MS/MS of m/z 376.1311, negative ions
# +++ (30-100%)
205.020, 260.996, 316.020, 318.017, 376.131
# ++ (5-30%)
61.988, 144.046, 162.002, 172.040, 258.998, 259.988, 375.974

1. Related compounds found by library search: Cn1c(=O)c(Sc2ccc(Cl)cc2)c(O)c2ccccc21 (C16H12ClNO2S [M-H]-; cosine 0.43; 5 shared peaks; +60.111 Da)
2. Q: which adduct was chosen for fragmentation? [M+Cl]-
3. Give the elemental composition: C20H23NO4
4. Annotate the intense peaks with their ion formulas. 172.040 C10H6NO2-; 144.046 C9H6NO-
5. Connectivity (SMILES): c1(OC)cc(OC)cc(C(=O)NCC2(O)CCc3ccccc3C2)c1
6. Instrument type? Orbitrap ID-X, MSn scans merged into one pseudo-MS2
7. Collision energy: stepped or merged NCE 15/20/40/60
